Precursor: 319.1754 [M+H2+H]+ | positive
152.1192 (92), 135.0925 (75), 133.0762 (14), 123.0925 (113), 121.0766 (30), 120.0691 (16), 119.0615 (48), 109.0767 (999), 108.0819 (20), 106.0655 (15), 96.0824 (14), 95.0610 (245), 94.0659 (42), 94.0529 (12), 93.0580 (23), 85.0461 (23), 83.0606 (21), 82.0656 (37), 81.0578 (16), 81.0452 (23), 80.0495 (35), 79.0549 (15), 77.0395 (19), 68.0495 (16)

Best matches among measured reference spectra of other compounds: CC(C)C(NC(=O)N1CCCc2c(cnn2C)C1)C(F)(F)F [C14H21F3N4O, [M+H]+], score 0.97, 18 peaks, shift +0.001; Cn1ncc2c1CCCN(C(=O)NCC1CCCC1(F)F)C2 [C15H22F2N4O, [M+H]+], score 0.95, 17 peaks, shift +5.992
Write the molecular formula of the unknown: C16H20N4O3
Fragmentation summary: 135.0925 C8H11N2+; 123.0925 C7H11N2+; 119.0615 C7H7N2+; 109.0767 C6H9N2+; 95.0610 C5H7N2+; 94.0659 C6H8N+; 82.0656 C5H8N+; 80.0495 C5H6N+
Rings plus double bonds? 9
Moieties: amide, primary amine, benzene ring, pyrrolidine, pyrimidine
Canonical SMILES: CC1CC(CN)CN1C(=O)Cn1c(=O)[nH]c2ccccc2c1=O
Instrument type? Bruker timsTOF Pro 2
Energy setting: 60 eV
Collision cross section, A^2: 171.3
